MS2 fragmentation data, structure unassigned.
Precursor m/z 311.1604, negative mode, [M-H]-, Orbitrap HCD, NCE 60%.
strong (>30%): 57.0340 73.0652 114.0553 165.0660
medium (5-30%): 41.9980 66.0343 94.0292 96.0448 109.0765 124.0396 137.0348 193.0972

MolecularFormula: C15H24N2O5. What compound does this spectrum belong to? Boc-Pro-Pro-OH. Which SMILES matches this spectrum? CC(C)(C)OC(=O)N1CCCC1C(=O)N1CCCC1C(=O)O.
